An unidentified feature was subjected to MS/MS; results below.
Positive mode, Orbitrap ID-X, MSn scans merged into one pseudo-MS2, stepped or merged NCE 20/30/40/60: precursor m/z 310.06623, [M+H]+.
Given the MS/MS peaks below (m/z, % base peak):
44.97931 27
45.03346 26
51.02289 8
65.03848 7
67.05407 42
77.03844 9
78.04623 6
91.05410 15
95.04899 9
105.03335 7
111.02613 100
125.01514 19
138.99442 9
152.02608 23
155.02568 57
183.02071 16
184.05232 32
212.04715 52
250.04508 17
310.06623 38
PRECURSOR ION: C15H17ClNO2S+
FORMULA: C15H16ClNO2S
RDBE: 8
SMILES: COC(=O)C(NCCc1cccs1)c1ccccc1Cl
